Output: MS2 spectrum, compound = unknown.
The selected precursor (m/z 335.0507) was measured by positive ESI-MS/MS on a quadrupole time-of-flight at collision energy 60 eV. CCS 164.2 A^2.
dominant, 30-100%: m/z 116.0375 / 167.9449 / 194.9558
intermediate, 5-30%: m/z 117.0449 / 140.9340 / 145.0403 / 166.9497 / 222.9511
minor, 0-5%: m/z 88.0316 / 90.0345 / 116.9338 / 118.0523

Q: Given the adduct [M+H]+, what is the neutral mass? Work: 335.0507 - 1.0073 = 334.0434 Da.
Allowing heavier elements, C14H15BrN4O fits at +1.5 ppm (RDBE 9).
What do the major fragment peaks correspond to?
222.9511 C8H4BrN2O+, loss of C6H12N2
194.9558 C7H4BrN2+, loss of C7H12N2O
145.0403 C8H5N2O+, loss of C6H11BrN2
118.0523 C7H6N2+, loss of C7H10BrN2O
117.0449 C7H5N2+, loss of C7H11BrN2O
116.0375 C7H4N2+, loss of C7H12BrN2O
Substructures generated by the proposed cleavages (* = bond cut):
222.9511 *C(=O)c1cccn2ncc(Br)c12
194.9558 *c1cccn2ncc(Br)c12
145.0403 *C(=O)c1cccn2ncc(*)c12
118.0523 *c1cccn2ncc(*)c12
The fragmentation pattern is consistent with c12c(Br)cnn1cccc2C(=O)N1CC2CCC2(N)C1, formula C14H15BrN4O.
